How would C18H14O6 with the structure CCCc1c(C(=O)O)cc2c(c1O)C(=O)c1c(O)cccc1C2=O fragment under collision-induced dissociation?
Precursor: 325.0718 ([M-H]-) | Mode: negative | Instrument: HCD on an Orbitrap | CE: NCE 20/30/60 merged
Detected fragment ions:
[224.0473, 739][C14H8O3-]  [252.0419, 200][C15H8O4-]  [281.0805, 999][C17H13O4-]  [284.0315, 22][C15H8O6-]  [325.0700, 232][C18H13O6-]
